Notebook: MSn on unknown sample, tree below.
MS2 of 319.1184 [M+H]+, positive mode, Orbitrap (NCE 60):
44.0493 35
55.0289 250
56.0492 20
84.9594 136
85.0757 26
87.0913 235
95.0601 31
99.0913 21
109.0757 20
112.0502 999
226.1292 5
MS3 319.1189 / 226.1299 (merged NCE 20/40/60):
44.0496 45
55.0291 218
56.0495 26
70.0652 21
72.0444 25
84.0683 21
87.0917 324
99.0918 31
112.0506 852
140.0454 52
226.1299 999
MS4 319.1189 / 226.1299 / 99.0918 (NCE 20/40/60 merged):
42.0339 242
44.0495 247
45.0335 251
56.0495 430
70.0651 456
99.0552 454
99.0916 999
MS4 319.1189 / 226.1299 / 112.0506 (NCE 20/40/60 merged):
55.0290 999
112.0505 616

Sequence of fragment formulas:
C10H19N6O4S+, minus CH3NO2S gives C9H16N5O2+, minus C4H5N3O2 gives C5H11N2+
C10H19N6O4S+, minus CH3NO2S gives C9H16N5O2+, minus C5H10N2O gives C4H6N3O+
Elemental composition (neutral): C10H18N6O4S
Q: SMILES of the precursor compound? CNS(=O)(=O)N1CCN(C(=O)Cn2ncn(C)c2=O)CC1
